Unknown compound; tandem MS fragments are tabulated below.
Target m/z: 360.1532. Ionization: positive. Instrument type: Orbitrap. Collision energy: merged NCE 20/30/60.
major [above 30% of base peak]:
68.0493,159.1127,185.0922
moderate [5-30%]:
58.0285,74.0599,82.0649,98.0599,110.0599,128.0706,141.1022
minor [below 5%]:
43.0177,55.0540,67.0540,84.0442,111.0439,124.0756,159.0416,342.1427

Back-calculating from [M+H]+, 360.1532 - 1.0073 yields a neutral mass of 359.1459 Da.
5 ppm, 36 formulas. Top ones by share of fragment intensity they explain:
C16H20F3N3O3 +0.7 ppm, 100%
C14H17N9O3 +1.4 ppm, 100%
C11H18FN9O4 -1.8 ppm, 99%
C13H21F4N3O4 -2.5 ppm, 99%
C12H22N7O4P -3.2 ppm, 99%
Fragments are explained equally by C16H20F3N3O3 and C14H17N9O3; identified formula C16H20F3N3O3 (+0.7 ppm, RDBE 7).
Working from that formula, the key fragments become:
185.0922 C8H13N2O3+, loss of C8H8F3N
159.1127 C7H15N2O2+, loss of C9H6F3NO
128.0706 C6H10NO2+, loss of C10H11F3N2O
110.0599 C6H8NO+, loss of C10H13F3N2O2
82.0649 C5H8N+, loss of C11H13F3N2O3
68.0493 C4H6N+, loss of C12H15F3N2O3
58.0285 C2H4NO+, loss of C14H17F3N2O2
Cleaved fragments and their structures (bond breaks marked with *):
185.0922 *C(=O)N1CC(O)C(CC(=O)NC)C1
159.1127 *N1CC(O)C(CC(=O)NC)C1
58.0285 *C(=O)NC
Final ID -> CNC(=O)CC1CN(C(=O)NCc2cccc(C(F)(F)F)c2)CC1O | C16H20F3N3O3
Closely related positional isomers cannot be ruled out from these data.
